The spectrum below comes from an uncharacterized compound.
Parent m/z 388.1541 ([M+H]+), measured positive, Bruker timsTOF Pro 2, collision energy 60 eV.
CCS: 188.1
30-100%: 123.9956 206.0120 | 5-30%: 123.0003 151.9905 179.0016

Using [M+H]+, the arithmetic 388.1541 - 1.0073 gives 387.1468 Da for M.
99 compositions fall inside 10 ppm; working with C19H22ClN5O2 (+1.6 ppm; RDBE 11).
What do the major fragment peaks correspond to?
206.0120 C9H5ClN3O+, loss of C10H18N2O
151.9905 C7H3ClNO+, loss of C12H20N4O
123.9956 C6H3ClN+, loss of C13H20N4O2
123.0003 C7H4Cl+, loss of C12H19N5O2
Likely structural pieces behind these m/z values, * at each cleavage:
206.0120 *C(=O)c1cc(Cl)ccc1-n1cncn1
Confirmed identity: 1-[5-chloro-2-(1H-1,2,4-triazol-1-yl)benzoyl]-3-(pyrrolidine-1-carbonyl)piperidine, C19H22ClN5O2, O=C(c1cc(Cl)ccc1-n1cncn1)N1CCCC(C(=O)N2CCCC2)C1
